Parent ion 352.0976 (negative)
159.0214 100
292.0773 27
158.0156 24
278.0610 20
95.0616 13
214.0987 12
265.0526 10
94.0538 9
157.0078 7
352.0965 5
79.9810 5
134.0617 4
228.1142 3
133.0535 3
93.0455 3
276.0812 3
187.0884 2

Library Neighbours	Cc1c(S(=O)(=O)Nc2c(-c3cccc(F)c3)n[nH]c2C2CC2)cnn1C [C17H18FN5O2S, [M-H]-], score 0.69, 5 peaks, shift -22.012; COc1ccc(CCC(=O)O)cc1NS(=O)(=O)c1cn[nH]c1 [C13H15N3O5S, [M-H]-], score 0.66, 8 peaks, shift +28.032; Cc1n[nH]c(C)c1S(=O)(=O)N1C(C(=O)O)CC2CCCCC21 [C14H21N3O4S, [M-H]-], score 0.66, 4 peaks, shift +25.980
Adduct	[M-H]-
Neutral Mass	353.1045
Formula	C15H19N3O5S
Precursor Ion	C15H18N3O5S-
Groups	carboxylic acid; methoxy; aniline nitrogen; sulfonamide; benzene ring; pyrazole
Smiles	O=S(=O)(Nc1cc(CCC(=O)O)ccc1OC)c1cnn(C)c1C
Name	3-[3-(1,5-dimethyl-1H-pyrazole-4-sulfonamido)-4-methoxyphenyl]propanoic acid
Instrument	Bruker timsTOF Pro 2
Collision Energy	40 eV
Ccs	174.0
